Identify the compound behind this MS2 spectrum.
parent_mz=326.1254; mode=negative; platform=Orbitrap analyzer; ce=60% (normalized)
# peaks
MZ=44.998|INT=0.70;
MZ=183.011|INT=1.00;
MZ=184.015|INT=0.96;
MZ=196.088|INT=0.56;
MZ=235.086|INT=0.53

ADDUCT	[M+HCOO]-
FORMULA	C15H15N5O
SMILES	OCCn1cc(Nc2ccnc(-c3ccccc3)n2)cn1
